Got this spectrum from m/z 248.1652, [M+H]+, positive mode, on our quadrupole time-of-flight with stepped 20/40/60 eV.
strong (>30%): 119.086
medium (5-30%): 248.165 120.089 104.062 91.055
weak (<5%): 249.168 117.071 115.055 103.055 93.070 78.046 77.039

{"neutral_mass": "247.1572", "precursor_ion": "C15H22NO2+", "fragments": "119.086 C9H11+, 117.071 C9H9+, 104.062 C8H8+, 91.055 C7H7+, 77.039 C6H5+", "diagnostic_ions": "91.055 = benzyl/tropylium, 77.039 = phenyl", "formula": "C15H21NO2", "rdbe": "6", "groups": "carboxylic acid; tertiary amine; benzene ring; piperidine", "smiles": "Cc1ccc(CN2CCC(C(=O)O)CC2)cc1C", "name": "1-[(3,4-dimethylphenyl)methyl]piperidine-4-carboxylic acid"}
